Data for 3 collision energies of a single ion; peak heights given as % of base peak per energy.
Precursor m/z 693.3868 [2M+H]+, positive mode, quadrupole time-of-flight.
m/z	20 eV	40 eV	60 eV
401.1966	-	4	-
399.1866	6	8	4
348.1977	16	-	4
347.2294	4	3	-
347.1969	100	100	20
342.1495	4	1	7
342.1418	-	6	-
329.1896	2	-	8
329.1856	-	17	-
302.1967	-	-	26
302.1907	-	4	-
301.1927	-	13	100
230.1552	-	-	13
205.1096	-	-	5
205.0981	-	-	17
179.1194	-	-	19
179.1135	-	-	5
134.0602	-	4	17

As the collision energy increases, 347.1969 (C19H27N2O4+) gives way to 301.1927 (C18H25N2O2+) as the dominant ion.
1. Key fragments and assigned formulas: 347.1969 C19H27N2O4+; 329.1856 C19H25N2O3+; 301.1927 C18H25N2O2+; 230.1552 C15H20NO+; 205.0981 C11H13N2O2+; 179.1194 C10H15N2O+; 134.0602 C8H8NO+
2. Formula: C19H26N2O4
3. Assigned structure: CCNC(=O)c1ccc(NC(=O)CC2(C(=O)O)CCCCC2)c(C)c1
